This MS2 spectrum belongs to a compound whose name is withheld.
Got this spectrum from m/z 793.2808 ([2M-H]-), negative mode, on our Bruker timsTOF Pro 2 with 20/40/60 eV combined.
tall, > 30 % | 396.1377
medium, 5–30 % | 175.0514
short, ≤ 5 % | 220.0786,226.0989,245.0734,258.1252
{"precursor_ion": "C42H39F2N6O8-", "formula": "C21H20FN3O4", "smiles": "COc1ccccc1-c1nc(C2CCN(C(=O)c3ccc(O)cc3F)CC2)no1"}
